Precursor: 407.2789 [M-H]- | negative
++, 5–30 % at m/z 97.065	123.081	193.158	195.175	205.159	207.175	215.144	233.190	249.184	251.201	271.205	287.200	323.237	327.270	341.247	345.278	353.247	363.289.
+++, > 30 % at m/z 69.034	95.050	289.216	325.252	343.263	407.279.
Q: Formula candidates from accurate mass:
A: C18H41N4O4P (-0.9 ppm), C28H40S (+2.7 ppm), C18H33FN10 (-2.9 ppm), C20H36N6O3 (+3.2 ppm), C24H40O5 (-3.4 ppm); 13 CHNOPSFCl formulas within 5 ppm
Q: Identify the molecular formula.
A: C24H40O5
Q: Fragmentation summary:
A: 343.263 C23H35O2-; 325.252 C23H33O-; 289.216 C19H29O2-; 95.050 C6H7O-; 69.034 C4H5O-
Q: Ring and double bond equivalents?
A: 5
Q: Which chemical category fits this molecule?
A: Steroids and steroid derivatives / Bile acids, alcohols and derivatives
Q: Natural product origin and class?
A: Terpenoids > Steroids > Cholane steroids
Q: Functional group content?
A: carboxylic acid, alcohol, steroid-type tetracycle
Q: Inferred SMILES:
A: CC(CCC(=O)O)C1CCC2C3C(O)CC4CC(O)CCC4(C)C3CC(O)C12C
Q: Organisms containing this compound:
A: Homo sapiens, Caenorhabditis elegans
Q: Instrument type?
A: Orbitrap ID-X
Q: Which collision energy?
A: 60% (normalized)
